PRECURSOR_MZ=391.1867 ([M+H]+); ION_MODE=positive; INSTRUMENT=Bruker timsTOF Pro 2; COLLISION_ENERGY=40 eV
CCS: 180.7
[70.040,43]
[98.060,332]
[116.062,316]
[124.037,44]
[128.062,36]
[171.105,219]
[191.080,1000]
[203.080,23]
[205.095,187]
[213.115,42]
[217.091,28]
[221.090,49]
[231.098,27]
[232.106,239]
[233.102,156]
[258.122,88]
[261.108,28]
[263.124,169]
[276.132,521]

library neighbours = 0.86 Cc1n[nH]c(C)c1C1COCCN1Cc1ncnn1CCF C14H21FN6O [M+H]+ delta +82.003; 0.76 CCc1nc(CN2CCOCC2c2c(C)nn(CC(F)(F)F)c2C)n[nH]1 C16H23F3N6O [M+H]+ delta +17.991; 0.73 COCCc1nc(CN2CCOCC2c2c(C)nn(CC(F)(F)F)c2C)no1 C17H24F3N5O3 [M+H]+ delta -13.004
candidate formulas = C16H22F4N6O (+0.8 ppm), C16H30F3O5P (+2.9 ppm), C14H27N6O5P (+3.5 ppm), C26H27FS (-6.0 ppm); 103 CHNOPSFCl formulas within 10 ppm
formula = C16H22F4N6O
fragments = 276.132 C12H17F3N3O+, 258.122 C12H15F3N3+, 221.090 C9H12F3N2O+, 116.062 C4H7FN3+, 98.060 C5H8NO+
smiles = C1COCC(c2c(C)nn(CC(F)(F)F)c2C)N1Cc1ncnn1CCF
